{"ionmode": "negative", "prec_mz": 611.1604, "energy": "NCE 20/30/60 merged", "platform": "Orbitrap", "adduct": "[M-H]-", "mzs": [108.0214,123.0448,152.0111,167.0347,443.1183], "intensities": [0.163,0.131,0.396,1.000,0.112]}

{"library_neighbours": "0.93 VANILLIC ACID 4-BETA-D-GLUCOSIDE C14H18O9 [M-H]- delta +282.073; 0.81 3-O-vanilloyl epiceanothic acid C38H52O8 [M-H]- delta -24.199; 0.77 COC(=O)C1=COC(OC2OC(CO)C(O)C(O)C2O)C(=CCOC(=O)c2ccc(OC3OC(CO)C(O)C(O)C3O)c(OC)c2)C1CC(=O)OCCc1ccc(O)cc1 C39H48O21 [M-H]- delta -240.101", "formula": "C27H32O16", "fragments": "167.0347 C8H7O4-, 152.0111 C7H4O4-, 108.0214 C6H4O2-", "class": "Hydrolyzable tannins", "groups": "carboxylic acid, ester, phenol, alcohol, methoxy, glycoside, benzene ring", "smiles": "COc1cc(C(=O)OCC2(O)COC(OC3C(Oc4ccc(C(=O)O)cc4OC)OC(CO)C(O)C3O)C2O)ccc1O"}
